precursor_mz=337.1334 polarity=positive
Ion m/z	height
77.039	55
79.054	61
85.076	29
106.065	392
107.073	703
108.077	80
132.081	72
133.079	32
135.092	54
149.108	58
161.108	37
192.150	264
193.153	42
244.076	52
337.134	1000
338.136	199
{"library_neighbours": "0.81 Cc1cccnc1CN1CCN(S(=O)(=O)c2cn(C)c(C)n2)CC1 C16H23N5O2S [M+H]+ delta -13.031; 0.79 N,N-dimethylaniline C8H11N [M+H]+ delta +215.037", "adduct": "[M+H]+", "formula": "C15H20N4O3S", "smiles": "Cc1cccnc1CN1CCN(S(=O)(=O)Cc2ccon2)CC1", "name": "1-[(3-methylpyridin-2-yl)methyl]-4-[(1,2-oxazol-3-yl)methanesulfonyl]piperazine", "instrument": "Bruker timsTOF Pro 2", "collision_energy": "20/40/60 eV combined", "ccs": "174.0"}
